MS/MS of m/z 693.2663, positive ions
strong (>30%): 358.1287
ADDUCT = [2M+Na]+
FORMULA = C18H17N5O2
INSTRUMENT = Bruker timsTOF Pro 2
COLLISION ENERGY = 40 eV
CCS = 270.6
